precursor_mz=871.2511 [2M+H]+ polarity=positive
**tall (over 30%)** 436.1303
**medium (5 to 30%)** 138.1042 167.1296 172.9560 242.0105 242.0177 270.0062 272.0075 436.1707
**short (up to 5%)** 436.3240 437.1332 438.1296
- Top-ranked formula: C20H23Cl2N5O2
- Assign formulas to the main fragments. 436.1303 C20H24Cl2N5O2+; 172.9560 C7H3Cl2O+; 167.1296 C8H15N4+
- Putative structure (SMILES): O=C(NCc1nnc2n1CCCCC2)C1CCCN1C(=O)c1cc(Cl)ccc1Cl
- Instrument: Bruker timsTOF Pro 2
- Which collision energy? 60 eV
- Collision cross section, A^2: 279.4
